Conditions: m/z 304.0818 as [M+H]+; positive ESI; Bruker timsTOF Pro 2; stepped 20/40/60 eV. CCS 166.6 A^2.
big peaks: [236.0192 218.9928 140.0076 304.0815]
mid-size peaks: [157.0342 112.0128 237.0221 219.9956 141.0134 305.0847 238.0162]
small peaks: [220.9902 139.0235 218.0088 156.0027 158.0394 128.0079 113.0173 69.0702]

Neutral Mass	303.0741
Fragments	236.0192 C8H8F2NO3S+, 218.9928 C8H5F2O3S+, 218.0088 C8H6F2NO2S+, 140.0076 C7H2F2O+, 112.0128 C6H2F2+
Formula	C13H15F2NO3S
Rdbe	6
Smiles	C1CCCC1NC(=O)c1c(F)ccc(S(C)(=O)=O)c1F
Name	N-cyclopentyl-2,6-difluoro-3-methanesulfonylbenzamide
